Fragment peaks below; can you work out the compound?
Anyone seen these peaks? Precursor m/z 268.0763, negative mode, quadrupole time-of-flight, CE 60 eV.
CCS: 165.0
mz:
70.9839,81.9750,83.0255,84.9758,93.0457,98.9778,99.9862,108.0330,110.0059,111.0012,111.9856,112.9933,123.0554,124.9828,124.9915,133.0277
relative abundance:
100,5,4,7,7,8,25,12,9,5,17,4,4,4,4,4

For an [M-H]- ion, the uncharged species has mass 268.0763 + 1.0073 = 269.0836 Da.
Even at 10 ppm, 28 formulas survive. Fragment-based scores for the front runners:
C11H15N3O3S +0.6 ppm, 100%
C8H16FN3O4S -3.6 ppm, 92%
C6H16ClN7OS +3.8 ppm, 96%
C9H14F3N3OS +9.7 ppm, 98%
Most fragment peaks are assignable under C11H15N3O3S, so it is kept (+0.6 ppm, RDBE 6).
Main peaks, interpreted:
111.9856 C4H2NOS-, loss of C7H12N2O2
108.0330 C5H4N2O-, loss of C6H10NO2S
99.9862 C3H2NOS-, loss of C8H12N2O2
98.9778 C3HNOS-, loss of C8H13N2O2
93.0457 C5H5N2-, loss of C6H9NO3S
84.9758 C3HOS-, loss of C8H13N3O2
70.9839 C2HNS-, loss of C9H13N2O3
Rough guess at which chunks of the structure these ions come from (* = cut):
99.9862 *c1csc(=O)[nH]1
98.9778 *c1csc(=O)[nH]1
Verdict: 4-(2-oxo-2,3-dihydro-1,3-thiazole-4-carbonyl)-1-(propan-2-yl)piperazin-2-one, formula C11H15N3O3S, SMILES CC(C)N1CCN(C(=O)c2csc(=O)[nH]2)CC1=O.
